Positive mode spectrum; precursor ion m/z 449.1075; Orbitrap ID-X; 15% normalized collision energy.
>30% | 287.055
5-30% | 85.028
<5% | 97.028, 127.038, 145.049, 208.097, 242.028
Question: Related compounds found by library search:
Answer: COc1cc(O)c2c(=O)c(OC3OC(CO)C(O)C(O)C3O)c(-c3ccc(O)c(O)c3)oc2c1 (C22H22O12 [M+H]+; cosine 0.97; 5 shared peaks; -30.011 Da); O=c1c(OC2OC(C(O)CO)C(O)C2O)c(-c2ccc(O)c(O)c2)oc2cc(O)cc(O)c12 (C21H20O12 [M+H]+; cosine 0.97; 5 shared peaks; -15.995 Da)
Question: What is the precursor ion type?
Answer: [M+H]+
Question: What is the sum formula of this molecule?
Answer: C21H20O11
Question: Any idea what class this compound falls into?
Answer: Flavonoids / Flavonoid glycosides
Question: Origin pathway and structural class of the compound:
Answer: Shikimates and Phenylpropanoids; Flavonoids; Flavonols
Question: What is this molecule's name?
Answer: Astragalin
Question: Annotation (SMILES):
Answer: O=c1c(OC2OC(CO)C(O)C(O)C2O)c(-c2ccc(O)cc2)oc2cc(O)cc(O)c12
Question: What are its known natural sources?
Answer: Camellia sinensis, Phaseolus vulgaris, Ginkgo biloba and others
